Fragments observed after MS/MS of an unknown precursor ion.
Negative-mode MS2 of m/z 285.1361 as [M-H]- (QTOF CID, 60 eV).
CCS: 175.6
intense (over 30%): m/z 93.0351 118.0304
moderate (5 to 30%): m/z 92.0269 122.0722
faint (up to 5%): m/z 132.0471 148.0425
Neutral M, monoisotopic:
286.1430
Formula:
C15H18N4O2
Functional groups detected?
amide; phenol; benzene ring; pyrimidine
SMILES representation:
Cc1cc(C)nc(NCCNC(=O)c2ccc(O)cc2)n1
